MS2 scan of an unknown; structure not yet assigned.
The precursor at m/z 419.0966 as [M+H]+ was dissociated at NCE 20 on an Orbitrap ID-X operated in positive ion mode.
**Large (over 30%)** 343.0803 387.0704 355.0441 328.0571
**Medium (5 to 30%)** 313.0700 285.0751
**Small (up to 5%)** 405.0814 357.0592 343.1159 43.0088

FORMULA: C20H18O10
CLASS: Hydrolyzable tannins
SMILES: COC(=O)c1cc(OC)c2c(c1-c1c(C(=O)OC)cc(OC)c3c1OCO3)OCO2
NAME: Bifendate
